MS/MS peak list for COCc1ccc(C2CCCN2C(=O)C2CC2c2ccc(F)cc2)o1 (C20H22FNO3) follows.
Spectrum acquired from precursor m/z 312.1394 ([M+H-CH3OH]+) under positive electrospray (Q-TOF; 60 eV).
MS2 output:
145.046 (100), 115.055 (67), 109.046 (43), 125.040 (41), 133.046 (37), 135.062 (26), 122.097 (11), 94.066 (7), 99.024 (6), 120.082 (6), 150.092 (5)
